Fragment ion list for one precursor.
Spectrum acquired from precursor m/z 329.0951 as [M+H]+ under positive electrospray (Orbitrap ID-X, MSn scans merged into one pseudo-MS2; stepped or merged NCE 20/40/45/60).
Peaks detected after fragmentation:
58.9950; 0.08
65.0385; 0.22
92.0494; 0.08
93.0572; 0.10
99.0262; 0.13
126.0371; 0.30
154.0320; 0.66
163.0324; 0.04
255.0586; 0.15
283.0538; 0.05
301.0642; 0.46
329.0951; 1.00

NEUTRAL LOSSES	C2H4 (ethylene) to 301.0642; C2H6O (ethanol) to 283.0538
FORMULA	C17H16N2O3S
SMILES	CCOC(=O)c1cccc(Oc2ncnc3sc(C)c(C)c23)c1
